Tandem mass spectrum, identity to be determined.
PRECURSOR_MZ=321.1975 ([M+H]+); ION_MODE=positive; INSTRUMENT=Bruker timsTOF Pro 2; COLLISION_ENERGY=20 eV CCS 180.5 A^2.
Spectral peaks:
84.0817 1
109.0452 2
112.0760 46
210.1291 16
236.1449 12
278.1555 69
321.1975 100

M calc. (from [M+H]+): 321.1975 - 1.0073 = 320.1902 Da
Filtering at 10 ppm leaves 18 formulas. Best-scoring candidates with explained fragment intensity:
C18H25FN2O2 +0.7 ppm, 100%
C11H25FN8S -1.5 ppm, 100%
C21H24N2O +4.2 ppm, 99%
C11H22F2N8O +5.5 ppm, 100%
C14H21FN8 +9.1 ppm, 100%
Tie-break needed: C18H25FN2O2 = C14H21FN8 on fragment coverage. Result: C18H25FN2O2 (+0.7 ppm, RDBE 7).
Formulas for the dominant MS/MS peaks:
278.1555 C16H21FNO2+, loss of C2H5N
236.1449 C14H19FNO+, loss of C4H7NO
210.1291 C12H17FNO+, loss of C6H9NO
112.0760 C6H10NO+, loss of C12H16FNO
These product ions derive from CC1NCCC1C(=O)N1CCC(OCc2ccc(F)cc2)CC1, molecular formula C18H25FN2O2.
